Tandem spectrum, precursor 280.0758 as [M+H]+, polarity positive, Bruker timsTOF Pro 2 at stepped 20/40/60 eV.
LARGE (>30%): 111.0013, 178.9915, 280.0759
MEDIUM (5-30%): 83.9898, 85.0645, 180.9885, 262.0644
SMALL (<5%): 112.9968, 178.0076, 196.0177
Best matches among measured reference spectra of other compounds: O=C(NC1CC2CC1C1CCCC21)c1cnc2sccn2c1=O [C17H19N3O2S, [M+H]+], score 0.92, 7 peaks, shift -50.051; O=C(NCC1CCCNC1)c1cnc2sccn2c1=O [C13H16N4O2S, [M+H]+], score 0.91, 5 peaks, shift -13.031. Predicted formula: C12H13N3O3S. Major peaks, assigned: 262.0644 C12H12N3O2S+; 178.9915 C7H3N2O2S+; 85.0645 C5H9O+. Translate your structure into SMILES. n12ccsc1ncc(C(=O)NCC1CCCO1)c2=O.
